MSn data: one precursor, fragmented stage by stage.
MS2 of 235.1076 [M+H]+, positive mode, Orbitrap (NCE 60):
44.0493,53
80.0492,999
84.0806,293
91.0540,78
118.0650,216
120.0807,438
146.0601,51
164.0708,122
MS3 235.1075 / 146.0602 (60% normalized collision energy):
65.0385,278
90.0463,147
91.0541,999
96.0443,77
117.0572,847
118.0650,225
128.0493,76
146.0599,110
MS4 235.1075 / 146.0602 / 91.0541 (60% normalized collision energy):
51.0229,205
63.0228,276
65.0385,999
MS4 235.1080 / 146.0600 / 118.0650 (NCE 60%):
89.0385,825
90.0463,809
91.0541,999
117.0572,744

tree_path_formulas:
C12H15N2O3+, minus C3H7NO2 gives C9H8NO+, minus C2HNO gives C7H7+
C12H15N2O3+, minus C3H7NO2 gives C9H8NO+, minus CO gives C8H8N+
1. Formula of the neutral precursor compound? C12H14N2O3
2. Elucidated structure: CCN1C(=O)CC(C(=O)O)C1c1cccnc1
